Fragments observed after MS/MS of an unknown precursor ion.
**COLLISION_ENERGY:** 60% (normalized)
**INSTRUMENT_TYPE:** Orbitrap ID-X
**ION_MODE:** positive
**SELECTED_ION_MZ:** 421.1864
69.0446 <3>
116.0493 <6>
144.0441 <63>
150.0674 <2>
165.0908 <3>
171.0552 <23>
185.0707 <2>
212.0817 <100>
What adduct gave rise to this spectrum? [M+H]+. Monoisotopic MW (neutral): 420.1798. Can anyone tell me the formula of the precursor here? C23H25N4O4+. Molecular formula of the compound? C23H24N4O4. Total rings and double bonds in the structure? 14. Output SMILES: O(C)c1cc(CCNC(=O)Cn2c(-c3nnc(C)o3)cc3ccccc32)ccc1OC.
